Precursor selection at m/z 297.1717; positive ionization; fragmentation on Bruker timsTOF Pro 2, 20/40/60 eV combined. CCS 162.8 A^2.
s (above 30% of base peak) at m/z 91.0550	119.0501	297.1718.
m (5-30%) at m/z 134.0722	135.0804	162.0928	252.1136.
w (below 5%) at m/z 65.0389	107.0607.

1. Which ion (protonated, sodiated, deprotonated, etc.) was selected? [M+H]+
2. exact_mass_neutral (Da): 296.1637
3. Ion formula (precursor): C17H21N4O+
4. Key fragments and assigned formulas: 162.0928 C10H12NO+; 119.0501 C8H7O+; 91.0550 C7H7+
5. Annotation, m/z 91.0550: C7H7+
6. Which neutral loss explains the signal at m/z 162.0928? C7H9N3
7. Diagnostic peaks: 91.0550 = benzyl/tropylium
8. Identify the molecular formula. C17H20N4O
9. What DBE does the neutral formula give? 10
10. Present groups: amide, tertiary amine, benzene ring, pyrimidine
11. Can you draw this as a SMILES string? C1c2ncncc2CCN1Cc1cccc(C(=O)N(C)C)c1
